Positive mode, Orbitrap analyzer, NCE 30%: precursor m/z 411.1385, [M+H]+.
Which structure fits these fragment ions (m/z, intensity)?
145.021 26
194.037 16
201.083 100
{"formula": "C19H21ClF2N4O2", "smiles": "CC(C)Cn1ncc(C(=O)NC2CCN(c3ccc(Cl)cc3)C2=O)c1C(F)F"}
